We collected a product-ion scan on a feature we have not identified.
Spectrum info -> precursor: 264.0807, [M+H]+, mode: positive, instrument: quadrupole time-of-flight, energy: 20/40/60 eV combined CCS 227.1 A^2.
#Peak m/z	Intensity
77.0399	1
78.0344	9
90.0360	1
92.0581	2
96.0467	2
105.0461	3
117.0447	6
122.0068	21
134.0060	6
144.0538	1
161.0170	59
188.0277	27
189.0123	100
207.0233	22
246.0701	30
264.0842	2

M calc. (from [M+H]+): 264.0807 - 1.0073 = 263.0734 Da
Tolerance 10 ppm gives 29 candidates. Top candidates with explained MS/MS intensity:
C12H13N3O2S +2.2 ppm, 98%
C11H15ClFNO3 +3.7 ppm, 88%
C9H11F2N3O4 +6.3 ppm, 91%
Best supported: C12H13N3O2S, mass error +2.2 ppm, RDBE 8.
Product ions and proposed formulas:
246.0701 C12H12N3OS+, loss of water (H2O)
189.0123 C9H5N2OS+, loss of C3H9NO
188.0277 C9H6N3S+, loss of C3H8O2
161.0170 C8H5N2S+, loss of C4H9NO2
78.0344 C5H4N+, loss of C7H10N2O2S
Parts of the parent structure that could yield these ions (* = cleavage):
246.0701 *CC(C)NC(=O)c1csc(-c2ccccn2)n1
189.0123 *C(=O)c1csc(-c2ccccn2)n1
161.0170 *c1csc(-c2ccccn2)n1
78.0344 *c1ccccn1
Match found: C12H13N3O2S / CC(CO)NC(=O)c1csc(-c2ccccn2)n1
